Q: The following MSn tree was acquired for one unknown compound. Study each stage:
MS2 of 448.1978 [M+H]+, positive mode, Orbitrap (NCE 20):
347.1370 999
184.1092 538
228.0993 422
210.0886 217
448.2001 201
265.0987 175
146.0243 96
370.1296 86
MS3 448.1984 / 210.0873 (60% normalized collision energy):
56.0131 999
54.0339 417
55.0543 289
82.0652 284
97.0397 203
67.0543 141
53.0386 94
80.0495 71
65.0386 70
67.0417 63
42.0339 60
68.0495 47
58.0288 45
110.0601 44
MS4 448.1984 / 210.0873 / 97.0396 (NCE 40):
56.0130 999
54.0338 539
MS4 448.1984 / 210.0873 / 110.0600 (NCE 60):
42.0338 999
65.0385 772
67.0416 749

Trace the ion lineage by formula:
C24H26N5O4+, minus C15H14N2O gives C9H12N3O3+, minus C5H7NO2 gives C4H5N2O+
C24H26N5O4+, minus C15H14N2O gives C9H12N3O3+, minus C3H4N2O2 gives C6H8NO+
Formula: C24H25N5O4
Smiles: CN1C(=O)NC2(CCN(C(=O)Nc3cccc(C(=O)N4CCc5ccccc54)c3)CC2)C1=O
